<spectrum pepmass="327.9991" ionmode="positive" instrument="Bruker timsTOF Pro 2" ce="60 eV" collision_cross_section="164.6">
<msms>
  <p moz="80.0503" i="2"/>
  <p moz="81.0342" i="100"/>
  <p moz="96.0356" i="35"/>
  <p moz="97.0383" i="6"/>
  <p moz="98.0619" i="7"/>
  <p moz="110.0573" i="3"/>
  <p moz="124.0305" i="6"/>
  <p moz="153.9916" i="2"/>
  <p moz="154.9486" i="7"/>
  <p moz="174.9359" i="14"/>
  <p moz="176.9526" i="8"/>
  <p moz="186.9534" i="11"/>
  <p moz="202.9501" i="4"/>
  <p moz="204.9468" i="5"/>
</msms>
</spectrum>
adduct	[M+H]+
precursor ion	C13H12BrFNO3+
fragments	186.9534 C7H5BrF+, 154.9486 C6H4Br+, 96.0356 C6H5F+
formula	C13H11BrFNO3
smiles	O=C(COc1ccc(Br)cc1F)NCc1ccco1
